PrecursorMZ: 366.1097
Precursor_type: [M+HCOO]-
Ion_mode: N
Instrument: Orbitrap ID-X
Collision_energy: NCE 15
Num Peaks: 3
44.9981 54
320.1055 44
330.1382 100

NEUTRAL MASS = 321.1113
FORMULA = C18H15N3O3
RDBE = 13
SMILES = n1(CCNC(=O)c2cc3ccccc3o2)cc(-c2ccco2)cn1
